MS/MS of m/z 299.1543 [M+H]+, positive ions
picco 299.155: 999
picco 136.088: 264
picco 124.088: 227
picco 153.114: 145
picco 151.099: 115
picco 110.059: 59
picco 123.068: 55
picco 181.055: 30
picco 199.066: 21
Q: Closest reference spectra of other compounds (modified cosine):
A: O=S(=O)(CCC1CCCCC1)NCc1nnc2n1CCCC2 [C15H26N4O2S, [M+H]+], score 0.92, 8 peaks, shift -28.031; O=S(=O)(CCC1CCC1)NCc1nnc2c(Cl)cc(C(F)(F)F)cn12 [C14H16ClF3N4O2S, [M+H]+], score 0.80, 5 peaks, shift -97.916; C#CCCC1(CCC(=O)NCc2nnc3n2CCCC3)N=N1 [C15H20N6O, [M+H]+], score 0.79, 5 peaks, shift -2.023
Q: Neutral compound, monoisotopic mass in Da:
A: 298.1463
Q: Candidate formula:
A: C13H22N4O2S
Q: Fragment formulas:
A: 181.055 C7H9N4S+, 153.114 C7H13N4+, 151.099 C7H11N4+, 136.088 C7H10N3+, 124.088 C6H10N3+, 123.068 C5H7N4+
Q: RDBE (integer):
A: 5
Q: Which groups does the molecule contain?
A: sulfonamide
Q: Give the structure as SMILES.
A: O=S(=O)(CC1CCCC1)NCc1nnc2n1CCCC2
Q: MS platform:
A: Bruker timsTOF Pro 2
Q: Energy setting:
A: stepped 20/40/60 eV
Q: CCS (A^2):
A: 172.5
